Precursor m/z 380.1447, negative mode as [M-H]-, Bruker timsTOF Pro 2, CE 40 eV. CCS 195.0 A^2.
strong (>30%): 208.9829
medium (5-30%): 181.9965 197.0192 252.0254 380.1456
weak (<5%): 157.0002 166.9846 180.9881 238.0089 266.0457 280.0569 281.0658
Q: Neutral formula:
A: C18H24FN3O3S
Q: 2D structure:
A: COc1cc(F)cc2sc(NC(=O)C(NC3CCOCC3)C(C)C)nc12
